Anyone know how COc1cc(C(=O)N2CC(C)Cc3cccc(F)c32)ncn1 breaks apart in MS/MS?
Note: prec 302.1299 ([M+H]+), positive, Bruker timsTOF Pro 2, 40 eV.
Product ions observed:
m/z 82.0298=0.34 109.0405=1.00 124.0568=0.02[C7H7FN+] 136.0565=0.09[C8H7FN+] 137.0357=0.08[C6H5N2O2+] 144.0813=0.02[C10H10N+] 149.0642=0.04[C9H8FN+] 150.0723=0.10[C9H9FN+] 164.0881=0.47[C10H11FN+] 165.0955=0.57[C10H12FN+] 192.0826=0.13[C11H11FNO+] 241.0984=0.03 302.1307=0.04[C16H17FN3O2+].
